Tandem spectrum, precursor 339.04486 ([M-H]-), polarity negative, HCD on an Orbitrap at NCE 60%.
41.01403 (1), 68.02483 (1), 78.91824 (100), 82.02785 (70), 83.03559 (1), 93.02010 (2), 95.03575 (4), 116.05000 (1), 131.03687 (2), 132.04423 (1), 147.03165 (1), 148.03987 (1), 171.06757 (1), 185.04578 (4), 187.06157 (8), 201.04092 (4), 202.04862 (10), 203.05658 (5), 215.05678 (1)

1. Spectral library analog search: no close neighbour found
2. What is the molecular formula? C13H17BrN4O2
3. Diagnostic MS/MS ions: 78.91824 = bromide
4. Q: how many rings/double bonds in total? 7
5. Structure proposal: CCOc1cc(CNc2ncn[nH]2)cc(Br)c1OCC
